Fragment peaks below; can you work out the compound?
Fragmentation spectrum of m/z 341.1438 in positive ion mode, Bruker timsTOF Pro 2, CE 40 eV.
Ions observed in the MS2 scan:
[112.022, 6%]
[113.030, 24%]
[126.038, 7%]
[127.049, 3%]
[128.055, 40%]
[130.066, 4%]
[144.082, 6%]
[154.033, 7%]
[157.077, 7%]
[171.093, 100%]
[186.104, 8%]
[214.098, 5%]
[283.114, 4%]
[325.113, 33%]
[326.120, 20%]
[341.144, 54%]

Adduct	[M+H]+
Formula	C18H20N4OS
Smiles	CC(C)c1ncc(C(=O)NCc2ccc(-c3ccnn3C)cc2)s1
Name	N-{[4-(1-methyl-1H-pyrazol-5-yl)phenyl]methyl}-2-(propan-2-yl)-1,3-thiazole-5-carboxamide
